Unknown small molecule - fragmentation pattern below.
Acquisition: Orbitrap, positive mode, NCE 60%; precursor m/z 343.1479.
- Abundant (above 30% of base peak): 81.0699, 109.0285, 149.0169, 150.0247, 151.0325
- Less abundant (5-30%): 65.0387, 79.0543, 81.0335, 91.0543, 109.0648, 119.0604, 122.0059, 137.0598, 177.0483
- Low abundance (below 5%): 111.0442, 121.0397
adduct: [M+H]+
formula: C19H22N2O2S
name: 4-(2-benzimidazol-2-ylthioethoxy)-1-(methylpropoxy)benzene
smiles: CCC(C)Oc1ccc(OCCSc2nc3ccccc3[nH]2)cc1
